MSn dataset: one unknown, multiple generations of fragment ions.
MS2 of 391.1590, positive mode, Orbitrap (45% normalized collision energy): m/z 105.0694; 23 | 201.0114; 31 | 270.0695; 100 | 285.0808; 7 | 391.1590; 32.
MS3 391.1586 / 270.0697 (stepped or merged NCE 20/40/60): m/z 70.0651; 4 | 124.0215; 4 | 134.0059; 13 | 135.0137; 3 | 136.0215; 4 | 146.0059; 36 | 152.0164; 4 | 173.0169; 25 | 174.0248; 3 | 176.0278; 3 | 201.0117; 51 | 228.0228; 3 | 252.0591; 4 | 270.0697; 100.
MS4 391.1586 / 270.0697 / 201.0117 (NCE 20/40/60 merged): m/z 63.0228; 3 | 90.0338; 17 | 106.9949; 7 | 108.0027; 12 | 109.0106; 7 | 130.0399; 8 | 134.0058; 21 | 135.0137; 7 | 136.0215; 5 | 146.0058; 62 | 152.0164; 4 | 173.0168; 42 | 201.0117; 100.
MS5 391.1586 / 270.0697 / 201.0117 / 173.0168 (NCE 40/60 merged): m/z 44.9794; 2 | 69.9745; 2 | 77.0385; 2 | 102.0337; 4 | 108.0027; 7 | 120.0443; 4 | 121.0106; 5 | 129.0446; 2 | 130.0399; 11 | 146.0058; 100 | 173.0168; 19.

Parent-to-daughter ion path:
C22H23N4OS+, minus C8H11N gives C14H12N3OS+, minus C4H7N gives C10H5N2OS+, minus CO gives C9H5N2S+
- Precursor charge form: [M+H]+
- Provide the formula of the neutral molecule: C22H22N4OS
- SMILES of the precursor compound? CCCc1[nH]n(-c2nc3ccccc3s2)c(=O)c1C=NCCc1ccccc1
- Which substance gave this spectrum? 2-(1,3-benzothiazol-2-yl)-4-{[(2-phenylethyl)imino]methyl}-5-propyl-1,2-dihydro-3H-pyrazol-3-one
